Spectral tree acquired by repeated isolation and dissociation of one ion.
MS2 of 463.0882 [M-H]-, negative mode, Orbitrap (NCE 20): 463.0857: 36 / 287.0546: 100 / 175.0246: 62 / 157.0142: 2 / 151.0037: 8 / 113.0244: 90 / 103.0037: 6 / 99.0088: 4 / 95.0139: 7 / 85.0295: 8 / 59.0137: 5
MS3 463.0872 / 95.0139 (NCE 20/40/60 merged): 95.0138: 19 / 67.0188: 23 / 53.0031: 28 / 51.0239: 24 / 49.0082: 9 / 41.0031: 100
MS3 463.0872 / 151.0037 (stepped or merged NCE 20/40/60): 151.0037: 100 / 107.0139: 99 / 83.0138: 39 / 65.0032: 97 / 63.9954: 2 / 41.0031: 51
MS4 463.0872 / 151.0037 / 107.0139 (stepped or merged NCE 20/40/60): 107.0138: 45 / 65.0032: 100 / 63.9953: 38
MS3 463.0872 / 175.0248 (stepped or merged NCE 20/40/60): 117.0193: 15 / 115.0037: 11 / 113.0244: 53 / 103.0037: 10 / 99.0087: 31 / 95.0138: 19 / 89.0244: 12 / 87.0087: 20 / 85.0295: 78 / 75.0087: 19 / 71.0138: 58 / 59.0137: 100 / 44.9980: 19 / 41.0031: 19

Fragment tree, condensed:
C21H19O12-, minus C16H16O10 gives C5H3O2-
C21H19O12-, minus C14H16O8 gives C7H3O4-, minus CO2 gives C6H3O2-
C21H19O12-, minus C15H12O6 gives C6H7O6-
Which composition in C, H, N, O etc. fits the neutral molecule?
C21H20O12
Class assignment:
Flavonoid glycosides
Biosynthetic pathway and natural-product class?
Shikimates and Phenylpropanoids > Flavonoids > Flavanones
Putative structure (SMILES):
O=C1CC(c2ccc(O)c(O)c2)Oc2cc(OC3OC(C(=O)O)C(O)C(O)C3O)cc(O)c21
Which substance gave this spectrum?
Eriodictyol 7-O-glucuronide
Known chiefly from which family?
Asteraceae
